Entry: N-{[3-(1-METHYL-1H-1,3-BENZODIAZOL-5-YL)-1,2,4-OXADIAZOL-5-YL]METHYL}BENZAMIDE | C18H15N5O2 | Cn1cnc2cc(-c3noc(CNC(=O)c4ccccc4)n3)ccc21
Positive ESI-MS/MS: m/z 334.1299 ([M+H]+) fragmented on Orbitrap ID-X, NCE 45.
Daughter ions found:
m/e        Abund
---------------------
158.071    1.00
105.033    0.23
173.082    0.08
334.130    0.08
174.066    0.04
